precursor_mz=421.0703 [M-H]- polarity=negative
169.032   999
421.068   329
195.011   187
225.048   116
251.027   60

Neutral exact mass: 422.0776. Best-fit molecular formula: C18H23BrN4OS. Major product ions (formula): 169.032 C6H7N3OS-. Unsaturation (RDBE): 9. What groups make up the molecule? amide, thioether, benzene ring, aryl bromide. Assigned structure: CCn1c(SCC(=O)Nc2ccc(Br)cc2)nnc1C1CCCCC1. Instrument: Orbitrap ID-X. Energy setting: 20% (normalized).
